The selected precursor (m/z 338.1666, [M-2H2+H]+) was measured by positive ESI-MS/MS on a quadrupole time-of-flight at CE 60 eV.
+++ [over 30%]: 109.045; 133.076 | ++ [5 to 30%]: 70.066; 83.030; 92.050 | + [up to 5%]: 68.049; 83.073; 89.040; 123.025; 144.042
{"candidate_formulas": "C12H26ClF2N7 (0.0 ppm), C20H24FN3O (+0.8 ppm), C12H23N9O3 (-5.2 ppm); 29 CHNOPSFCl formulas within 10 ppm", "formula": "C20H24FN3O", "fragments": "133.076 C8H9N2+, 109.045 C7H6F+, 70.066 C4H8N+", "diagnostic_ions": "109.045 = fluorobenzyl; 70.066 = pyrrolinium (proline/pyrrolidine immonium)", "smiles": "Cc1nc2c(n1C1CCN(C(=O)Cc3ccc(F)cc3)C1)CCCC2", "name": "2-(4-fluorophenyl)-1-[3-(2-methyl-4,5,6,7-tetrahydro-1H-1,3-benzodiazol-1-yl)pyrrolidin-1-yl]ethan-1-one"}
